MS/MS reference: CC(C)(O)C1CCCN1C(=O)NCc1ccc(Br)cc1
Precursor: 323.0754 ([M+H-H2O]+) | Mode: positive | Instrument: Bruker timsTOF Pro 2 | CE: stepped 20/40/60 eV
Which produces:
MZ	rel_int
84.0810	0.10
90.0463	0.02
95.0860	0.03
96.0810	0.11
97.0887	0.13
112.1125	1.00
168.9650	0.06
323.0761	0.14
